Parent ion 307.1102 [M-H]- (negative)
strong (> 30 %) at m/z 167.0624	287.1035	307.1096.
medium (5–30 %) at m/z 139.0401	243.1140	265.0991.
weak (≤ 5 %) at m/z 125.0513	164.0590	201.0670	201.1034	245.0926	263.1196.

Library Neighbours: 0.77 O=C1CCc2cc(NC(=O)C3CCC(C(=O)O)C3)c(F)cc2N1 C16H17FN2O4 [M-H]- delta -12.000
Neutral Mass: 308.1172
Formula: C15H17FN2O4
Fragments: 287.1035 C15H15N2O4-; 265.0991 C13H14FN2O3-; 243.1140 C14H15N2O2-; 167.0624 C8H8FN2O-; 139.0401 C7H7O3-
Rdbe: 8
Smiles: CC(=O)Nc1ccc(F)c(NC(=O)C2CCC(C(=O)O)C2)c1
Instrument: Bruker timsTOF Pro 2
Collision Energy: 20 eV
Ccs: 176.7
